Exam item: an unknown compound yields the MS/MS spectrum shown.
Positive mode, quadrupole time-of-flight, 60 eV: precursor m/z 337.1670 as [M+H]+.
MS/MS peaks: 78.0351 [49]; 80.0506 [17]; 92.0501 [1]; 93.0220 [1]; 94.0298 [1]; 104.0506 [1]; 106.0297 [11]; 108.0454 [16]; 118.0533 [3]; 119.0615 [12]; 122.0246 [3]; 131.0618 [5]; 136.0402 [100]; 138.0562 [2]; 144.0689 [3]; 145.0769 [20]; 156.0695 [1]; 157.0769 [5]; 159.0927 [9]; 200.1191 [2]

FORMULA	C19H20N4O2
SMILES	COc1ncccc1C(=O)N1CCC(c2c[nH]c3ncccc23)CC1
